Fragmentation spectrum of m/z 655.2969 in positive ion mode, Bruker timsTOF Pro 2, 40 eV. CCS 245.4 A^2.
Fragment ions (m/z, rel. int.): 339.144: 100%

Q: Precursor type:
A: [2M+Na]+
Q: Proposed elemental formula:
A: C16H20N4O3
